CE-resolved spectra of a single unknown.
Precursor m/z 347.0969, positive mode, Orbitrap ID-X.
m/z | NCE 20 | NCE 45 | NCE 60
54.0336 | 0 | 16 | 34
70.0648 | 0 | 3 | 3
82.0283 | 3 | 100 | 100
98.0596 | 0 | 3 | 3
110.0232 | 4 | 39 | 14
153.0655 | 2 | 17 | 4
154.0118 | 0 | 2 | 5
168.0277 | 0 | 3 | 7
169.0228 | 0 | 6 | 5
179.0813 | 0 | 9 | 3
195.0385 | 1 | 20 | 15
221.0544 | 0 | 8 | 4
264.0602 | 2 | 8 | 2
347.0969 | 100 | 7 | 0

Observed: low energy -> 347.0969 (C16H16FN4O2S+) base peak; high energy -> 82.0283 (C4H4NO+) base peak.
1. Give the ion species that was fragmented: [M+H]+
2. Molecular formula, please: C16H15FN4O2S
3. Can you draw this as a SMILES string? Cc1cc(C(=O)N2CCN(c3nc4ccc(F)cc4s3)CC2)no1
